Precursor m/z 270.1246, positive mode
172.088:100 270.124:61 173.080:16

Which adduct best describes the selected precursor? [M+H]+
Formula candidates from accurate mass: C13H20NO3P (-2.8 ppm), C15H15N3O2 (+3.3 ppm), C9H17F2N3O4 (-5.2 ppm), C10H16ClN7 (+6.5 ppm); 18 CHNOPSFCl formulas within 10 ppm
From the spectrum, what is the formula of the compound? C15H15N3O2
Which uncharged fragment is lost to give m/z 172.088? C5H6O2
Identify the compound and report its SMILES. O=C(Nc1ccnc(-c2ccccc2)n1)C1CCOC1
Can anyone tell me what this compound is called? N-(2-phenylpyrimidin-4-yl)oxolane-3-carboxamide
MS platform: Bruker timsTOF Pro 2
Which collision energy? 20 eV
CCS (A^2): 164.3
